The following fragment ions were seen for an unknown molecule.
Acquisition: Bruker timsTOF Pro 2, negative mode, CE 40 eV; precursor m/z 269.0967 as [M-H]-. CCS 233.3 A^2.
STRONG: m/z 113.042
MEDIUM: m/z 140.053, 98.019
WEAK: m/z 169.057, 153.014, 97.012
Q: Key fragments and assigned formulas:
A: 140.053 C7H10NS-
Q: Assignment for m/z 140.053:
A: C7H10NS-
Q: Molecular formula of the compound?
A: C12H18N2O3S
Q: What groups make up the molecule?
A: carboxylic acid; amide; thiazole
Q: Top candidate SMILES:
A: CCC(NC(=O)c1scnc1C(C)(C)C)C(=O)O
